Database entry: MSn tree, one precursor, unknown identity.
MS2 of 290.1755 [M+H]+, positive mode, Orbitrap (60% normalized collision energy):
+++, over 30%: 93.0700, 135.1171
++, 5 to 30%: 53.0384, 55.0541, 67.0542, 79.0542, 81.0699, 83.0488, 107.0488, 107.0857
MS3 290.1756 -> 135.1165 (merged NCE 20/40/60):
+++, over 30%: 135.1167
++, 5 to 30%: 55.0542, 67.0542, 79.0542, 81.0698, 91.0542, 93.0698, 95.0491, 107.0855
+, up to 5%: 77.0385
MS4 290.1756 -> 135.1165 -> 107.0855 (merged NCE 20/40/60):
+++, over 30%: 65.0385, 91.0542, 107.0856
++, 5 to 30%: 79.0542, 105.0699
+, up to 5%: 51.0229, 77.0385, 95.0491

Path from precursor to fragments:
C17H24NO3+ -(C7H9NO3)-> C10H15+ -(C2H4)-> C8H11+
Give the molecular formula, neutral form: C17H23NO3. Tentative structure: COCc1ccc(C(=O)NC23CC4CC(CC(C4)C2)C3)o1.
